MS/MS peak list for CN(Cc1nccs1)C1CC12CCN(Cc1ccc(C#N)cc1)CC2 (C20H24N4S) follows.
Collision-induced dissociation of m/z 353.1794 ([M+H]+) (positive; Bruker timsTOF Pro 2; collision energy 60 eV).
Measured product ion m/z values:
79.055	29
80.050	26
81.058	21
89.039	125
94.066	35
98.006	33
106.066	46
108.081	52
109.089	27
116.050	999
223.123	20
